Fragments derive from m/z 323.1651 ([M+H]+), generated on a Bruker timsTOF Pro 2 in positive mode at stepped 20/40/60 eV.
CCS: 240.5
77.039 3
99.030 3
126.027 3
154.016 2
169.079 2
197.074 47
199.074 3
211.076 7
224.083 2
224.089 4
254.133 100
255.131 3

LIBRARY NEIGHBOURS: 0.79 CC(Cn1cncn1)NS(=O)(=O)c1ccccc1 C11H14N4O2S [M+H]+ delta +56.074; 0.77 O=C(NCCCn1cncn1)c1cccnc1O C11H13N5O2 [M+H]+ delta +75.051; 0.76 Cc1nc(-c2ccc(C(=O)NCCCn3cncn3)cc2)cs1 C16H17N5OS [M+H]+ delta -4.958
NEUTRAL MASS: 322.1576
CANDIDATE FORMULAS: C14H22N6OS (+0.8 ppm), C11H20F2N6O3 (+4.1 ppm), C15H24F2O5 (-4.2 ppm), C12H27N4O2PS (-4.4 ppm), C18H26O3S (-7.6 ppm); 35 CHNOPSFCl formulas within 10 ppm
FORMULA: C14H22N6OS
SMILES: CCCc1nc(NC(=O)N(C)CCn2cnnc2)sc1CC
